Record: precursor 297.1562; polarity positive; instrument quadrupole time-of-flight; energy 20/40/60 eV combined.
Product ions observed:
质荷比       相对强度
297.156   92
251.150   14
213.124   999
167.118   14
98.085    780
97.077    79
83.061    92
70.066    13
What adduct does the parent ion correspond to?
[M+H]+
Neutral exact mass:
296.1485
Q: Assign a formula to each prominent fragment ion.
213.124 C10H17N2O3+, 98.085 C5H10N2+, 83.061 C4H7N2+
Lost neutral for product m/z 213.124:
C3H4N2O
Which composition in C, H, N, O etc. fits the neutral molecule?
C13H20N4O4
What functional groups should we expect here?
carboxylic acid, tertiary amine, piperazine
Which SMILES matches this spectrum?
Cc1noc(CN2CCN(C3(C(=O)O)CCOC3)CC2)n1
